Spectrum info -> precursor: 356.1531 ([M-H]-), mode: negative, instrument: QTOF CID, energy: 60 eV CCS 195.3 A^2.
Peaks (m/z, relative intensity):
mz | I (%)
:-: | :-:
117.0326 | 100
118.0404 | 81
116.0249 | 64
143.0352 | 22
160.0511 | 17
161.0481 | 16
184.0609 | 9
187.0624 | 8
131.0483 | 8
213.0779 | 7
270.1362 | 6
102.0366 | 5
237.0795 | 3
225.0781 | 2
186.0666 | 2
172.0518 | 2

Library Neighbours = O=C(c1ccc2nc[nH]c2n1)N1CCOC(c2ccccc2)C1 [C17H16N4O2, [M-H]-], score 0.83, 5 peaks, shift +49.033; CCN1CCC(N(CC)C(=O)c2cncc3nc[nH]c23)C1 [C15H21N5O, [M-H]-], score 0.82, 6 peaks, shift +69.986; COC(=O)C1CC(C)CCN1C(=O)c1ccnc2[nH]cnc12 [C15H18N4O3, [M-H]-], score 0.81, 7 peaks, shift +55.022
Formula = C18H20FN5O2
Precursor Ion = C18H19FN5O2-
Smiles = FC1(C(=O)N2CC3CCCC(C2)N3C(=O)c2cncc3nc[nH]c23)CC1
